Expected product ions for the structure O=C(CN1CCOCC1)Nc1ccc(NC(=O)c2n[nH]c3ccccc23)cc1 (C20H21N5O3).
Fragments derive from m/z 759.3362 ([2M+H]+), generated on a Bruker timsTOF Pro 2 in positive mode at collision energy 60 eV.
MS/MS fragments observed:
picco 100.0762: 100 C5H10NO+
picco 199.1094: 10
picco 236.1398: 19 C12H18N3O2+
Collision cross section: 277.1
